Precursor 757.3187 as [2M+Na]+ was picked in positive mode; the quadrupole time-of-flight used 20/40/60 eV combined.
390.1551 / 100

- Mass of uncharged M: 367.1644
- Which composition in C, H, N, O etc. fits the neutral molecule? C19H21N5O3
